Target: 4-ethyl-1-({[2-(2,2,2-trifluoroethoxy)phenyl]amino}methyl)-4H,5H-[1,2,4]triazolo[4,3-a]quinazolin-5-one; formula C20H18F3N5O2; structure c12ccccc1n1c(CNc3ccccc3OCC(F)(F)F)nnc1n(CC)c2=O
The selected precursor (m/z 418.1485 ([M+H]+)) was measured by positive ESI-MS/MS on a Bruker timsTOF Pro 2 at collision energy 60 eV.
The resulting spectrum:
89.039 (3, C7H5+), 102.034 (13), 104.050 (3, C7H6N+), 116.050 (35), 120.045 (33, C7H6NO+), 121.052 (14), 130.031 (39), 144.045 (100), 155.061 (13), 171.056 (31), 184.064 (15), 187.062 (51), 199.063 (81), 204.064 (20, C9H9F3NO+), 215.093 (4), 227.094 (10)
Ion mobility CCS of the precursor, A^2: 186.7
